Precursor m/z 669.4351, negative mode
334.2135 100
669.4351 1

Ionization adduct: [2M-H]-. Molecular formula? C18H29N3O3. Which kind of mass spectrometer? Bruker timsTOF Pro 2. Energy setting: 20 eV. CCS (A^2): 259.9.
